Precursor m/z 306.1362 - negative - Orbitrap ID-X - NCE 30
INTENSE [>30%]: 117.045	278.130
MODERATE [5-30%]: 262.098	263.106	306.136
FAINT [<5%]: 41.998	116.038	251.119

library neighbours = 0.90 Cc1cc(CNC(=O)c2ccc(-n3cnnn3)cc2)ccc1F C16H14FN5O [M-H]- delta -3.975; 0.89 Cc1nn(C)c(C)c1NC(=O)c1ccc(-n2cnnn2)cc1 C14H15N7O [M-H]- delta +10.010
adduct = [M-H]-
formula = C17H17N5O
fragments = 41.998 CNO-
smiles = CC(C)c1ccc(NC(=O)c2cccc(-n3cnnn3)c2)cc1
